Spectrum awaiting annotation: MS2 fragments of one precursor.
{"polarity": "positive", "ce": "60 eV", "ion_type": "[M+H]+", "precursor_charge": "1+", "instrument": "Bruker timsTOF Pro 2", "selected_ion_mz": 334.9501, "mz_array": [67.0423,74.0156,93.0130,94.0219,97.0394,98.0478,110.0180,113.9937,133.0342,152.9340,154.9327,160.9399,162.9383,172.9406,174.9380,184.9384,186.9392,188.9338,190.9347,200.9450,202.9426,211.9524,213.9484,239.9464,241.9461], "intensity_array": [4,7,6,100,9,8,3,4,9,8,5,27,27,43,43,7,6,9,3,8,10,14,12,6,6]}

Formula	C10H8BrFN2O3S
Smiles	O=S(=O)(Nc1cc(C)on1)c1c(F)cccc1Br
